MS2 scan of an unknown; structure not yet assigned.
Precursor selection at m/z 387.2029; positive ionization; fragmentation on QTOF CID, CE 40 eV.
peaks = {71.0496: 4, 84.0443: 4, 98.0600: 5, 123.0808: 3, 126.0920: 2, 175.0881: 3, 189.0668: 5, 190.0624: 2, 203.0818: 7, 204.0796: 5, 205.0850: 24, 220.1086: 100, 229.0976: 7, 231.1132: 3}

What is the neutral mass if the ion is [M+H]+? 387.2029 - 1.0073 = 386.1956 Da.
Candidates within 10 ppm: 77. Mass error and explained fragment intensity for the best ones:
C11H28FN8O4P +0.3 ppm, 100%
C20H26N4O4 +0.6 ppm, 97%
C13H26N10O2S -1.2 ppm, 100%
Tied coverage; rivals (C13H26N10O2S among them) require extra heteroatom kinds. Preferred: C20H26N4O4, +0.6 ppm, RDBE 10.
Explaining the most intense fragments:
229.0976 C13H13N2O2+, loss of C7H14N2O2
220.1086 C11H14N3O2+, loss of C9H13NO2
203.0818 C11H11N2O2+, loss of C9H16N2O2
189.0668 C10H9N2O2+, loss of C10H18N2O2
98.0600 C5H8NO+, loss of C15H19N3O3
Which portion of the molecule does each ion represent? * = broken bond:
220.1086 *NC(=O)c1cc(C(C)C)nc2onc(C)c12
203.0818 *C(=O)c1cc(C(C)C)nc2onc(C)c12
Which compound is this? 3-methyl-N-[6-oxo-2-(oxolan-2-yl)piperidin-3-yl]-6-(propan-2-yl)-[1,2]oxazolo[5,4-b]pyridine-4-carboxamide, C20H26N4O4, SMILES Cc1noc2nc(C(C)C)cc(C(=O)NC3CCC(=O)NC3C3CCCO3)c12.
